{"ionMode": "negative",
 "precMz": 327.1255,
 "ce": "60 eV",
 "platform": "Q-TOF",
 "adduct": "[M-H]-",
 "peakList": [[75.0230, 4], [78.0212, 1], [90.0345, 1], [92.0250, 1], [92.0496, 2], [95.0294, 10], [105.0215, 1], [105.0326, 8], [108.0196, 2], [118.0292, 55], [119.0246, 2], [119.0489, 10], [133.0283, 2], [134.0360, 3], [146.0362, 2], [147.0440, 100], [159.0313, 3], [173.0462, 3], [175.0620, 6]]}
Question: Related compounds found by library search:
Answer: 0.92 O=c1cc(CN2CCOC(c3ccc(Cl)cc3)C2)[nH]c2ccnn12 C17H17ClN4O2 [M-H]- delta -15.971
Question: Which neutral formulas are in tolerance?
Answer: C17H17FN4O2 (-2.4 ppm), C20H24S2 (+2.5 ppm), C19H20O5 (+5.2 ppm); 52 CHNOPSFCl formulas within 10 ppm
Question: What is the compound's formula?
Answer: C17H17FN4O2
Question: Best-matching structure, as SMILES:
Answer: O=c1cc(CN2CCOC(c3ccccc3F)C2)[nH]c2ccnn12
